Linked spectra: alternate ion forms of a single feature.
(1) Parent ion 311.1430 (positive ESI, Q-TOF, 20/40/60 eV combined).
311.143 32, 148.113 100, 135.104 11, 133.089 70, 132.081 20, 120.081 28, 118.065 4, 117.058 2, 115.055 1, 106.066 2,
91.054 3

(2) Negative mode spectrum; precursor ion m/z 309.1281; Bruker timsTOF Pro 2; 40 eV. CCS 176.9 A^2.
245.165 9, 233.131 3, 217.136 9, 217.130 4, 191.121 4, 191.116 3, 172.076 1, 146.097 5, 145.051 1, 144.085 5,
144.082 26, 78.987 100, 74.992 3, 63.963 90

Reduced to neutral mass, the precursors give 310.1357 from 311.1430 as [M+H]+; 310.1354 from 309.1281 as [M-H]-.
1. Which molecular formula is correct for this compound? C15H22N2O3S
2. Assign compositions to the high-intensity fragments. from the [M-H]- precursor, 245.165 C15H21N2O-, 146.097 C10H12N-, 144.082 C10H10N-, 78.987 CH3O2S-, 63.963 O2S-
3. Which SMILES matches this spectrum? CCc1cccc(C)c1NCC(=O)NC1CCS(=O)(=O)C1
